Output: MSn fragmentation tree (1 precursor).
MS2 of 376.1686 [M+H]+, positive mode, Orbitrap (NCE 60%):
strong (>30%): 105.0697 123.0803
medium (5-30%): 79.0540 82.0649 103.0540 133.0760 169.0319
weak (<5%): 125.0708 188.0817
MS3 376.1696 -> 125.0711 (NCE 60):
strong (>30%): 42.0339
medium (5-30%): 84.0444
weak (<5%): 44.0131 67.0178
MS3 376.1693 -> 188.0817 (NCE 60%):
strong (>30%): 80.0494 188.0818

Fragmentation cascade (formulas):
C19H26N3O3S+ -(C13H17NO2S)-> C6H9N2O+
C19H26N3O3S+ -(C9H16O2S)-> C10H10N3O+
What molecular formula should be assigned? C19H25N3O3S
Canonical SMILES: Cc1ccc(C)c(S(=O)(=O)N2CCCC(Oc3cc(C)nc(C)n3)C2)c1
